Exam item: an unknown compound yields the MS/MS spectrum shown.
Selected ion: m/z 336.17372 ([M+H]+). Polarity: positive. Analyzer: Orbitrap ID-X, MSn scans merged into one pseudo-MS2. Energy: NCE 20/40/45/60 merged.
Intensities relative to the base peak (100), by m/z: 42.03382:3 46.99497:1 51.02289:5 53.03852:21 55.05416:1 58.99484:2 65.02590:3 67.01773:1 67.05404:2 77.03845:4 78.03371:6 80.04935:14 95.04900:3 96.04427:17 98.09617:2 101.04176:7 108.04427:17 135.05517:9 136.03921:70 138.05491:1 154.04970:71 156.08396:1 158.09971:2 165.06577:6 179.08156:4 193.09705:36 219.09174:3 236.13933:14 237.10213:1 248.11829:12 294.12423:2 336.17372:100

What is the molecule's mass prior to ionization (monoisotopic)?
335.1667
Give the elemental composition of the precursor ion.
C17H26N3O2S+
Which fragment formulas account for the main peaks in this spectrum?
193.09705 C10H13N2O2+, 136.03921 C7H6NO2+, 108.04427 C6H6NO+, 96.04427 C5H6NO+, 53.03852 C4H5+
Can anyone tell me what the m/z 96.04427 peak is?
C5H6NO+
To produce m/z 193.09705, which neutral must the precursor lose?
C7H13NS
Best-fit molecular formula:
C17H25N3O2S
In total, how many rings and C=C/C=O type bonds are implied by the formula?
7
Which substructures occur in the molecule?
amide, tertiary amine, thioether, pyridine
Write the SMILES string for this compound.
Cn1cccc(C(=O)N2CCCN(C3CCSCC3)CC2)c1=O
